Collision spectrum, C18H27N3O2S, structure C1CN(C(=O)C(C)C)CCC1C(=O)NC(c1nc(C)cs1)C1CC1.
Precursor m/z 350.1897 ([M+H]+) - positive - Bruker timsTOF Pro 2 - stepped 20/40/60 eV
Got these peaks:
152.054 100 C8H10NS+
350.190 49 C18H28N3O2S+
150.038 27 C8H8NS+
137.030 25 C7H7NS+
112.076 5 C6H10NO+
112.022 4 C5H6NS+
CCS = 178.9
